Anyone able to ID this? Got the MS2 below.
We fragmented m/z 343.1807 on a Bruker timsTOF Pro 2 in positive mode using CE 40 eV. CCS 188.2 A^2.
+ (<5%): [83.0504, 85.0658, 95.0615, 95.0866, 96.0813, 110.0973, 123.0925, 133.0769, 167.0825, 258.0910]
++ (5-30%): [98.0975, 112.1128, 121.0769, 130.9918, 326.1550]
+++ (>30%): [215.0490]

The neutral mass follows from [M+H]+ as 343.1807 - 1.0073 = 342.1734 Da.
For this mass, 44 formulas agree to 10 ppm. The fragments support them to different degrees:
C15H26N4O3S +2.5 ppm, 100%
C13H28FN2O5P +4.2 ppm, 87%
C10H27ClN8OS +5.0 ppm, 90%
C9H27N8O2PS +5.5 ppm, 91%
C17H27ClN2O3 +7.0 ppm, 86%
Fragment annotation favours C15H26N4O3S, with a +2.5 ppm error and RDBE of 5.
Observed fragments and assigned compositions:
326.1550 C15H24N3O3S+, loss of ammonia (H3N)
215.0490 C8H11N2O3S+, loss of C7H16N2
130.9918 C3H3N2O2S+, loss of C12H24N2O
121.0769 C7H9N2+, loss of C8H18N2O3S
112.1128 C7H14N+, loss of C8H13N3O3S
Give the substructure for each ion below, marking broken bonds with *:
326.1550 *CC1C(C)CCCN1S(=O)(=O)c1cnn(C2CCOCC2)c1
215.0490 *S(=O)(=O)c1cnn(C2CCOCC2)c1
130.9918 *n1cc(S(*)(=O)=O)cn1
Answer: C15H26N4O3S, CC1CCCN(S(=O)(=O)c2cnn(C3CCOCC3)c2)C1CN
